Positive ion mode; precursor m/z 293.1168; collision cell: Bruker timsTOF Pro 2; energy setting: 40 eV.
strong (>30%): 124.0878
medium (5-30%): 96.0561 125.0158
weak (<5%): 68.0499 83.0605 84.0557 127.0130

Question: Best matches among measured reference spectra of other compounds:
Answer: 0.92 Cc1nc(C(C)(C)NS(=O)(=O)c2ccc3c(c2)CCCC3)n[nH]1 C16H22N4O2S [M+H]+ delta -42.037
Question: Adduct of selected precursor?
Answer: [M+H]+
Question: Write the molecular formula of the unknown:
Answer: C14H17ClN4O
Question: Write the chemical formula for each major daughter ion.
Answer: 125.0158 C7H6Cl+, 124.0878 C6H10N3+
Question: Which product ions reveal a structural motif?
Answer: 125.0158 = chlorobenzyl
Question: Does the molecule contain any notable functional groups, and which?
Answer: amide; benzene ring; aryl chloride
Question: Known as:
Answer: 2-(4-chlorophenyl)-N-[2-(5-methyl-1H-1,2,4-triazol-3-yl)propan-2-yl]acetamide
Question: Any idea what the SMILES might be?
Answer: Cc1nc(C(C)(C)NC(=O)Cc2ccc(Cl)cc2)n[nH]1
